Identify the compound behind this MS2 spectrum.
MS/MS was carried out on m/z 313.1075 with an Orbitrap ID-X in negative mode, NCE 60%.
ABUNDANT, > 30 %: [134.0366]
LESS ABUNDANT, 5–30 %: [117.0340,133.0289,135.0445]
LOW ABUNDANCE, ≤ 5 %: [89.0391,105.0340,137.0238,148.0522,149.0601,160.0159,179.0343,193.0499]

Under [M-H]-, neutral M equals 313.1075 + 1.0073 = 314.1148 Da.
Against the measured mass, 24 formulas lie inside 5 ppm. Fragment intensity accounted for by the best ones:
C13H19ClN4O3 +0.7 ppm, 100%
C12H19N4O4P +1.2 ppm, 100%
C16H20F2O2S -1.4 ppm, 100%
C18H18O5 -2.1 ppm, 100%
C11H15FN6O4 +2.9 ppm, 100%
Fragment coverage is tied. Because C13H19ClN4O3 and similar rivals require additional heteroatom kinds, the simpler C18H18O5 is chosen (-2.1 ppm; RDBE 10).
Breaking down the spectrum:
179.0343 C9H7O4-, loss of C9H10O; caffeate
135.0445 C8H7O2-, loss of C10H10O3
134.0366 C8H6O2-, loss of C10H11O3
133.0289 C8H5O2-, loss of C10H12O3
117.0340 C8H5O-, loss of C10H12O4
Substructure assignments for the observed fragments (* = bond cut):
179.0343 *OC(=O)C=Cc1ccc(O)c(O*)c1
135.0445 *OCCc1ccc(O)cc1
134.0366 *C=Cc1ccc(O)c(O*)c1
133.0289 *C=Cc1ccc(O)c(O*)c1
What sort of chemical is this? Phenylpropanoids and polyketides > Cinnamic acids and derivatives
The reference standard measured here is p-Hydroxyphenethyl trans-ferulate, C18H18O5, COc1cc(C=CC(=O)OCCc2ccc(O)cc2)ccc1O.
